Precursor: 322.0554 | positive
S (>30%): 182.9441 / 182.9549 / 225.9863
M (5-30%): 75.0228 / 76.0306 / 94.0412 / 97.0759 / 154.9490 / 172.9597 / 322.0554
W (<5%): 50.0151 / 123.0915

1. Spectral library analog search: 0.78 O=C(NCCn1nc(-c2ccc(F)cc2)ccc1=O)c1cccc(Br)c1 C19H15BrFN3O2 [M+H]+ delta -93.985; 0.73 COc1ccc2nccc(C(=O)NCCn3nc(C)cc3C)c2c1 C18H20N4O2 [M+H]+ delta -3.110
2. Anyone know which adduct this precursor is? [M+H]+
3. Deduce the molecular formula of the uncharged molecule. C14H16BrN3O
4. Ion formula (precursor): C14H17BrN3O+
5. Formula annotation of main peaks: 225.9863 C9H9BrNO+, 182.9441 C7H4BrO+, 154.9490 C6H4Br+, 76.0306 C6H4+, 75.0228 C6H3+
6. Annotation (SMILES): O=C(NCCn1nc(C)cc1C)c1cccc(Br)c1
7. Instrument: Orbitrap ID-X, MSn scans merged into one pseudo-MS2
8. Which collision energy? NCE 20/30/40/60 merged
